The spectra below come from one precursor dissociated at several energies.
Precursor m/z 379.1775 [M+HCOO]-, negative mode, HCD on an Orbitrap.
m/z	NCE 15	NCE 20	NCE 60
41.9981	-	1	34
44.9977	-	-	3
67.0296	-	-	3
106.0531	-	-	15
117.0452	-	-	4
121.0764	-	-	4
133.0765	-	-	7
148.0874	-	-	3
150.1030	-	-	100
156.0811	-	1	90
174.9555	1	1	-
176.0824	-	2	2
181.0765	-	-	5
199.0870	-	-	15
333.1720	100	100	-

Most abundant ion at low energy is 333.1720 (C20H21N4O-); at high energy it is 150.1030 (C8H12N3-).
- Interpreted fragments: 333.1720 C20H21N4O-, 199.0870 C12H11N2O-, 156.0811 C11H10N-, 150.1030 C8H12N3-, 106.0531 C6H6N2-, 41.9981 CNO-
- Provide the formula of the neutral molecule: C20H22N4O
- Compound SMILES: O=C(c1ccc(Cc2ccccc2)[nH]1)N1CCCCC1c1ncc[nH]1
